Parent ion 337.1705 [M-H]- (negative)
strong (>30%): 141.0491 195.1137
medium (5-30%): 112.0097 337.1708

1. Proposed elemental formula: C16H26N4O2S
2. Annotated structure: CCNc1nc(C)c(C(=O)NCCNC(=O)CC2CCCC2)s1
3. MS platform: Bruker timsTOF Pro 2
4. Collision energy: 20 eV
5. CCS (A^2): 185.4
